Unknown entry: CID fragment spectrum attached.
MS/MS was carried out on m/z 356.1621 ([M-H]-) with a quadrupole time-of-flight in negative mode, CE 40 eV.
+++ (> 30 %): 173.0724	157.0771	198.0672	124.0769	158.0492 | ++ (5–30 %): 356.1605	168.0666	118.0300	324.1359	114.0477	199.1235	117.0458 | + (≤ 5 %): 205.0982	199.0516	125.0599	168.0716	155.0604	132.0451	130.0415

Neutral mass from [M-H]-: 356.1621 + 1.0073 = 357.1694 Da.
How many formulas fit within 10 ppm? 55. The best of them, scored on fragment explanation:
C12H23N9O2S -0.5 ppm, 86%
C19H23N3O4 +1.5 ppm, 99%
C16H24FN3O5 -1.7 ppm, 86%
C13H24N7O3P +4.3 ppm, 99%
C17H20FN7O -5.5 ppm, 95%
Candidate C19H23N3O4 preferred (+1.5 ppm, RDBE 10); candidates such as C13H24N7O3P achieve the same coverage only with more heteroatom kinds.
Key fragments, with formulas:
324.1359 C18H18N3O3-, loss of methanol (CH4O)
199.0516 C11H7N2O2-, loss of C8H15NO2
198.0672 C11H8N3O-, loss of C8H14O3
173.0724 C10H9N2O-, loss of C9H13NO3
168.0666 C8H10NO3-, loss of C11H12N2O
158.0492 C9H6N2O-, loss of C10H16NO3
157.0771 C10H9N2-, loss of C9H13NO4
125.0599 C7H9O2-, loss of C12H13N3O2
124.0769 C7H10NO-, loss of C12H12N2O3
Cleaved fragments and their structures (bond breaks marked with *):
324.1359 *c1ccccc1-c1nn(C)cc1C(=O)NC1CCC(C(=O)O)CC1
198.0672 *NC(=O)c1cn(C)nc1-c1ccccc1*
168.0666 *C(=O)NC1CCC(C(=O)O)CC1
157.0771 *c1ccccc1-c1nn(C)cc1*
It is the C19H23N3O4 compound drawn as COc1ccccc1-c1nn(C)cc1C(=O)NC1CCC(C(=O)O)CC1.
